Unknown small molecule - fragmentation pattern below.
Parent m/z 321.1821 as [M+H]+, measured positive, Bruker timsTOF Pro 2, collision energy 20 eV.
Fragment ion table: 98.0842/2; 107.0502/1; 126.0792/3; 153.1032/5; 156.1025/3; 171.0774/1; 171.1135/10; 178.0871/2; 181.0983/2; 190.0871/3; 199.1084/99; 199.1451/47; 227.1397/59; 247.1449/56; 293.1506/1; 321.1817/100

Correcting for [M+H]+, the parent compound comes out at 321.1821 - 1.0073 = 320.1748 Da.
Mass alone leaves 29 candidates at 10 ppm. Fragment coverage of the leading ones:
C14H25FN2O5 +0.2 ppm, 78%
C17H24N2O4 +3.8 ppm, 100%
C11H25N6O3P +7.0 ppm, 98%
C10H21FN8O3 +8.6 ppm, 99%
Preferred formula C17H24N2O4 -- +3.8 ppm, RDBE 7, strongest fragment support.
Assign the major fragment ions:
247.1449 C14H19N2O2+, loss of C3H6O2
227.1397 C11H19N2O3+, loss of C6H6O
199.1451 C10H19N2O2+, loss of C7H6O2
199.1084 C9H15N2O3+, loss of C8H10O
171.1135 C8H15N2O2+, loss of C9H10O2
Product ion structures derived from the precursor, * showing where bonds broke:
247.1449 *C(C)N1CCCN(C(=O)Oc2ccccc2)CC1
227.1397 *C(=O)N1CCCN(C(C)C(=O)OCC)CC1
199.1451 *N1CCCN(C(C)C(=O)OCC)CC1
The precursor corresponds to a C17H24N2O4 species with structure CCOC(=O)C(C)N1CCCN(C(=O)Oc2ccccc2)CC1.
